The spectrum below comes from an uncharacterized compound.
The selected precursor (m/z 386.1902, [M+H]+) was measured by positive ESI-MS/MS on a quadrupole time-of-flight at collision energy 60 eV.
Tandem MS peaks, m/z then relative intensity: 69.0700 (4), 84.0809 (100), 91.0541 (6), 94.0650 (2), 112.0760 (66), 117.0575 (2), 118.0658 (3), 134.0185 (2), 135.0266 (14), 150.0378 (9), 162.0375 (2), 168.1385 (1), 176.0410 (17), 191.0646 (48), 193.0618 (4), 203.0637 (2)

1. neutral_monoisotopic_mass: 385.1824
2. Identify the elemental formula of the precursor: C21H28N3O2S+
3. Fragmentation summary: 191.0646 C10H11N2S+; 112.0760 C6H10NO+; 84.0809 C5H10N+
4. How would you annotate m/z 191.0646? C10H11N2S+
5. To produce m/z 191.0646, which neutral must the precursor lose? C11H17NO2
6. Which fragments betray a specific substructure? 84.0809 = tetrahydropyridinium (piperidine type)
7. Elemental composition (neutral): C21H27N3O2S
8. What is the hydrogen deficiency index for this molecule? 10
9. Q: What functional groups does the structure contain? amide; benzene ring; piperidine; thiazole
10. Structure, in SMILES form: CCC(C)C(=O)N1CCCC(C(=O)N(C)c2ncc(-c3ccccc3)s2)C1
